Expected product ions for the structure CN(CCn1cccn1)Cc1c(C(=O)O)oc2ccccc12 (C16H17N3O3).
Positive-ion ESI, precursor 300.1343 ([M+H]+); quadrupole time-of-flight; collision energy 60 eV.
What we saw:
minor (0-5%): 89.040,101.039,102.047,145.029,173.024
moderate (5-30%): 77.040,119.050,131.050,175.040
major (30-100%): 91.055,103.055,147.045
CCS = 163.6
